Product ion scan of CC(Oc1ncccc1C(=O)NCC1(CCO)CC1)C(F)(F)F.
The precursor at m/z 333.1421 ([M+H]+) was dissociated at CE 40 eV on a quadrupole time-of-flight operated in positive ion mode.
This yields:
69.070 2 C5H9+
79.055 6
81.071 8 C6H9+
94.029 14
99.081 7 C6H11O+
122.025 100
124.022 3
198.037 7
218.043 93 C9H7F3NO2+
235.070 3 C9H10F3N2O2+
CCS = 168.5
